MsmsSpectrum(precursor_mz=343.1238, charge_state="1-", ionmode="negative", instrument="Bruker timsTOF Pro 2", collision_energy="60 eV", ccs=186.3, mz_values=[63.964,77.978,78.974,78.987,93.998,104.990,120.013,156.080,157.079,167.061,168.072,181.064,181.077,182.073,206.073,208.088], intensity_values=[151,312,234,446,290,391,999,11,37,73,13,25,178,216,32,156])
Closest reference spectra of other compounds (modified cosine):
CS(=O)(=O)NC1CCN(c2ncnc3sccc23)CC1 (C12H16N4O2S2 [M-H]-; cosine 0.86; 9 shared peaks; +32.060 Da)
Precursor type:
[M-H]-
What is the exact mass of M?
344.1307
Predicted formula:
C17H20N4O2S
Major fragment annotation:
208.088 C13H10N3-; 182.073 C11H8N3-; 181.077 C12H9N2-; 120.013 C3H6NO2S-; 93.998 CH4NO2S-; 78.987 CH3O2S-; 78.974 HNO2S-; 77.978 CH2O2S-
Present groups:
nitrile, sulfonamide, benzene ring, pyridine, piperidine
Canonical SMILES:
Cc1cccc2c(N3CCC(NS(C)(=O)=O)CC3)c(C#N)cnc12
Compound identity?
N-[1-(3-cyano-8-methylquinolin-4-yl)piperidin-4-yl]methanesulfonamide
